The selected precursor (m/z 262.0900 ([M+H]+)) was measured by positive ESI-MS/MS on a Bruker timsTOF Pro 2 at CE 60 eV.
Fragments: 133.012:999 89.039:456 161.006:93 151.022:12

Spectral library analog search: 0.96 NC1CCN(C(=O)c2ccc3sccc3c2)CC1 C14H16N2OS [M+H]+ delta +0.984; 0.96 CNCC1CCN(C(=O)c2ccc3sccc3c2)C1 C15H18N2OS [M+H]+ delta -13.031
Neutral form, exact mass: 261.0823
Identify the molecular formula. C14H15NO2S
Which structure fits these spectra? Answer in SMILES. O=C(c1ccc2sccc2c1)N1CCC(O)CC1
